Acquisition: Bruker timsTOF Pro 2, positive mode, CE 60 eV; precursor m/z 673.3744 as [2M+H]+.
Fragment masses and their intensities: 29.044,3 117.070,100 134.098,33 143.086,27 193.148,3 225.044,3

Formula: C21H24N2O2
Fragments: 143.086 C11H11+; 134.098 C9H12N+; 117.070 C9H9+
Rdbe: 11
Groups: urea; benzene ring
Smiles: O=C(NC1CCOC(c2ccccc2)C1)NC1CC1c1ccccc1
